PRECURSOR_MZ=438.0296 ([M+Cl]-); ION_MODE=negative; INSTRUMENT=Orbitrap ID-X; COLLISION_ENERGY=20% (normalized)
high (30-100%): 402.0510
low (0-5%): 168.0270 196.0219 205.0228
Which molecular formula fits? C13H11F6N3O5
Formula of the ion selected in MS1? C13H11ClF6N3O5-
Give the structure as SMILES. c1(NC(=O)C(C)(O)CNC(=O)C(F)(F)F)ccc([N+](=O)[O-])c(C(F)(F)F)c1
Compound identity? Topilutamide
